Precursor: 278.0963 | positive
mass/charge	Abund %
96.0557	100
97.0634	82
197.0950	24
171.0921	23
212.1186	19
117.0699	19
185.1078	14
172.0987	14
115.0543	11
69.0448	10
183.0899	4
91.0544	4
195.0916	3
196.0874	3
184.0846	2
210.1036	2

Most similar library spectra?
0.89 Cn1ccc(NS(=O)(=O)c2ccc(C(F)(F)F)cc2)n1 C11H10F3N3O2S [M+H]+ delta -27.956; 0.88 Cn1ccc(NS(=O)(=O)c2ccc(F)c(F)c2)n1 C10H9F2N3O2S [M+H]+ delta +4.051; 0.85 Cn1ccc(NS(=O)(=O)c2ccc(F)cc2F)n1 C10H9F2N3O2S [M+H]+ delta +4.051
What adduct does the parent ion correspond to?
[M+H]+
Candidate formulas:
C13H15N3O2S (+1.9 ppm), C10H13F2N3O4 (+5.8 ppm), C14H16NO3P (+8.1 ppm); 31 CHNOPSFCl formulas within 10 ppm
Based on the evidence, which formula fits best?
C13H15N3O2S
Notes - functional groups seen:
sulfonamide; benzene ring; pyrazole
Identity:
N-(1-methyl-1H-pyrazol-3-yl)-2,3-dihydro-1H-indene-5-sulfonamide
Please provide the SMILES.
Cn1ccc(NS(=O)(=O)c2ccc3c(c2)CCC3)n1
Instrument:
Bruker timsTOF Pro 2
Which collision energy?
40 eV
Collision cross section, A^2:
165.4
